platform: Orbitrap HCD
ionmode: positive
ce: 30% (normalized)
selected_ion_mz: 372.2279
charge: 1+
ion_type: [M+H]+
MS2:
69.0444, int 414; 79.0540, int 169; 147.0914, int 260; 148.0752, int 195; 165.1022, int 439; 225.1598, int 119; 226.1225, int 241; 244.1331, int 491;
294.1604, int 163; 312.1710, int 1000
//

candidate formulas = C19H31F2N3S (-0.1 ppm), C21H29N3O3 (-0.7 ppm), C18H33ClF3NO (+0.9 ppm), C12H31FN7O3P (-1.0 ppm), C16H32F3N3OS (-3.2 ppm); 19 CHNOPSFCl formulas within 5 ppm
formula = C21H29N3O3
precursor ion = C21H30N3O3+
smiles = CC(C)OCc1ccccc1CC(=O)NC1CC(Cn2cccn2)CC1O
